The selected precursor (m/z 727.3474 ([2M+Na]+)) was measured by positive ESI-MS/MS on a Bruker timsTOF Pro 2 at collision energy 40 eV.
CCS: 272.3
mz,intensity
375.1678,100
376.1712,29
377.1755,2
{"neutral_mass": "352.1787", "formula": "C21H24N2O3", "fragments": "375.1678 C21H24N2NaO3+"}
